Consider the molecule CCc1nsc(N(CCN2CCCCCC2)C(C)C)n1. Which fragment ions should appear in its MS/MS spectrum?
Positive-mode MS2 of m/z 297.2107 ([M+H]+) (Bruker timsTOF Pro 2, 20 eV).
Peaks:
198.107/100.0 [C9H16N3S+],297.211/79.4 [C15H29N4S+],126.129/12.4 [C8H16N+],156.060/4.1 [C6H10N3S+]
Collision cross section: 170.4
